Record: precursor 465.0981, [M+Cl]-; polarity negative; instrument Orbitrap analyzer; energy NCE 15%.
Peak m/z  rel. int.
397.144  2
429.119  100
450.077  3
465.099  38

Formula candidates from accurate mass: C17H29Cl2F5S (0.0 ppm), C11H21F3N10OS2 (-1.5 ppm), C14H25F6N2O2PS (+2.0 ppm), C20H22ClF3N2O3 (+3.7 ppm), C15H20ClF5N6O (-4.7 ppm); 116 CHNOPSFCl formulas within 5 ppm
Suggest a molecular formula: C20H22ClF3N2O3
What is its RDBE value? 9
Inferred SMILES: CCOc1cccc(OCCN(C)C)c1C(=O)Nc1ccc(Cl)c(C(F)(F)F)c1
